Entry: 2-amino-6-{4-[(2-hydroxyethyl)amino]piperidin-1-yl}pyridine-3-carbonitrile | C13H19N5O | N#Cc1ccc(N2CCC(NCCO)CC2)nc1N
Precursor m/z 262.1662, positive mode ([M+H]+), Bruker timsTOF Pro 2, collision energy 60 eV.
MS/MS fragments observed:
67.0292   3%,
68.0494   2%,
91.0293   50%,
103.0297   3%,
105.0447   6%,
107.0488   2%,
118.0403   100%,
120.0559   6%,
129.0463   4%,
132.0553   4%,
134.0612   3%,
146.0723   5%,
147.0674   20%,
156.0578   5%,
158.0594   11%,
159.0669   7%,
171.0662   6%,
173.0826   3%,
185.0831   3%
Ion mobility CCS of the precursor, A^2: 162.5
